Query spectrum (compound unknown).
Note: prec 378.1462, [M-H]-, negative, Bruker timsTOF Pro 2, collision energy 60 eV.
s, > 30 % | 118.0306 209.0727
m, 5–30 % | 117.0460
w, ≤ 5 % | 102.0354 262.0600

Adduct [M-H]- -> M = 378.1462 + 1.0073 = 379.1535 Da
92 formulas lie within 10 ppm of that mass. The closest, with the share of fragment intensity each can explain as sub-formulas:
C21H21N3O4 +0.7 ppm, 100%
C14H27ClN5O3P -1.4 ppm, 100%
C16H22ClN7O2 +3.0 ppm, 100%
C15H22N7O3P +3.4 ppm, 100%
Coverage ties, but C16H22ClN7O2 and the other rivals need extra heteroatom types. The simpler C21H21N3O4 is right (+0.7 ppm; RDBE 13).
Major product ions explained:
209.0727 C13H9N2O-, loss of C8H11NO3
118.0306 C7H4NO-, loss of C14H16N2O3
Structural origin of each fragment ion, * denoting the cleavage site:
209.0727 *Nc1ccc(-c2nc3ccccc3o2)cc1
118.0306 *c1nc2ccccc2o1
We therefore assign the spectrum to COC(=O)N1CCCC(C(=O)Nc2ccc(-c3nc4ccccc4o3)cc2)C1, a compound of formula C21H21N3O4.
